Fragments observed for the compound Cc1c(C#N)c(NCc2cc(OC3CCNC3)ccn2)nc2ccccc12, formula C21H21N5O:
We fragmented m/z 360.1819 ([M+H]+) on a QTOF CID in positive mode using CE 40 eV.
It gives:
#m/z, Int., label
108.0448, 276, C6H6NO+
109.0522, 51, 
158.0844, 35, C10H10N2+
184.0874, 83, C11H10N3+
196.0876, 33, C12H10N3+
274.0979, 517, C17H12N3O+
276.1014, 73, C16H12N4O+
291.1245, 999, C17H15N4O+
CCS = 194.1
